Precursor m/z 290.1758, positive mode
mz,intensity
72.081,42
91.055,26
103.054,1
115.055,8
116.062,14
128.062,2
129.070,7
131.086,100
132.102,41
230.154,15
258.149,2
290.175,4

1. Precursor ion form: [M+H]+
2. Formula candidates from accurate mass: C17H23NO3 (+2.5 ppm), C12H24ClN5O (+5.5 ppm), C11H24N5O2P (+6.1 ppm); 11 CHNOPSFCl formulas within 10 ppm
3. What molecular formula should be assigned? C17H23NO3
4. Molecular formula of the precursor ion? C17H24NO3+
5. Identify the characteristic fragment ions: 91.055 = benzyl/tropylium, 72.081 = valine immonium
6. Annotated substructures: ester, amide, methoxy, benzene ring
7. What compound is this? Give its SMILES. COC(=O)C(NC(=O)Cc1ccc2c(c1)CCC2)C(C)C
8. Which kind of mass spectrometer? Bruker timsTOF Pro 2
9. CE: 20/40/60 eV combined
10. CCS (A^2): 168.3
